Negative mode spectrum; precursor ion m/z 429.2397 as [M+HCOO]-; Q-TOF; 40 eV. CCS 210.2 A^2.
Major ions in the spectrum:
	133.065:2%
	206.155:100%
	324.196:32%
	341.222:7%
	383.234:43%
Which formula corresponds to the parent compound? C23H32N2O3. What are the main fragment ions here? 383.234 C23H31N2O3-, 341.222 C21H29N2O2-, 324.196 C21H26NO2-, 206.155 C13H20NO-. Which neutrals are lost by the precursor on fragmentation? CH2O2 (formic acid from the adduct) to 383.234. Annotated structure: COc1ccc(C(CC(=O)NCC23CC4CC(CC(C4)C2)C3)NC(C)=O)cc1.
